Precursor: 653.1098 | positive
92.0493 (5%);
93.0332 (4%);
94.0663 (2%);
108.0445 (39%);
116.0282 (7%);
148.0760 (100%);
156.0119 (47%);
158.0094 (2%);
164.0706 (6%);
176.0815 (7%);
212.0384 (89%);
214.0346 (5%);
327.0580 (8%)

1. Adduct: [2M+H]+
2. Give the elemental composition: C12H14N4O3S2
3. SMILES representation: O=S(=O)(Nc1nnc(C)s1)c1ccc(NC(=O)CC)cc1
4. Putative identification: N-{4-[(5-methyl-1,3,4-thiadiazol-2-yl)sulfamoyl]phenyl}propanamide
5. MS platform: Bruker timsTOF Pro 2
6. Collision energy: 60 eV
7. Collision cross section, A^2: 243.2
